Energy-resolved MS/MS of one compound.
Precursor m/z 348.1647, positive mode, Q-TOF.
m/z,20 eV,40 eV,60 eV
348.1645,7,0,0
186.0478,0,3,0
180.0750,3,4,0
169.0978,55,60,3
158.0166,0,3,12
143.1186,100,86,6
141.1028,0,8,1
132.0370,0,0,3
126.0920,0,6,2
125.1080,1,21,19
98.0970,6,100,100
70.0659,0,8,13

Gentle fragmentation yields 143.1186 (C7H15N2O+) as the main ion, while stronger fragmentation makes 98.0970 (C6H12N+) the main ion.
1. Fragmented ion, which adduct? [M+H]+
2. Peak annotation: 169.0978 C8H13N2O2+; 158.0166 C5H2F2N3O+; 143.1186 C7H15N2O+; 125.1080 C7H13N2+; 98.0970 C6H12N+; 70.0659 C4H8N+
3. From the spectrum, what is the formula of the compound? C14H20F3N5O2
4. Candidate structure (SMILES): CCN1CCCC(NC(=O)Nc2cnn(CC)c2C(F)(F)F)C1=O
